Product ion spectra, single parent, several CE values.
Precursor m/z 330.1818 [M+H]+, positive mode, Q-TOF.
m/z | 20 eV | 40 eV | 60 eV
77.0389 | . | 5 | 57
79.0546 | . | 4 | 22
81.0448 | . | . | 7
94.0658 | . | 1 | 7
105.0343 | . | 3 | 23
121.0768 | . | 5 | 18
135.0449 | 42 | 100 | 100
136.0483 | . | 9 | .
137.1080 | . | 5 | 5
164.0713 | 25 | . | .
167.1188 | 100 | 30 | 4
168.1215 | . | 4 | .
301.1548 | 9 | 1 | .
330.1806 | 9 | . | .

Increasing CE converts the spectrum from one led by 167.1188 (C9H15N2O+) to one led by 135.0449 (C8H7O2+).
- Assign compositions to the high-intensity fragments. 167.1188 C9H15N2O+, 164.0713 C9H10NO2+, 135.0449 C8H7O2+, 121.0768 C7H9N2+, 105.0343 C7H5O+, 79.0546 C6H7+, 77.0389 C6H5+
- Which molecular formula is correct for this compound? C18H23N3O3
- SMILES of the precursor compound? n1ccc(C2OCCC2CNCc2cccc3c2OCO3)n1CC
